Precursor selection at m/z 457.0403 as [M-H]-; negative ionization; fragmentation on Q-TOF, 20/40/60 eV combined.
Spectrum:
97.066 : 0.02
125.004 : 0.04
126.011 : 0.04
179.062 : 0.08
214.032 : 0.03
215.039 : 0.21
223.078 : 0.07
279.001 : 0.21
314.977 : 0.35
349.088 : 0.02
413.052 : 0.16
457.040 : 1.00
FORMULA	C19H20Cl2N2O5S
GROUPS	carboxylic acid, amide, aniline nitrogen, sulfonamide, benzene ring, aryl chloride
SMILES	CC(C)(CC(=O)O)CC(=O)Nc1ccc(Cl)c(S(=O)(=O)Nc2cccc(Cl)c2)c1
NAME	4-({4-chloro-3-[(3-chlorophenyl)sulfamoyl]phenyl}carbamoyl)-3,3-dimethylbutanoic acid
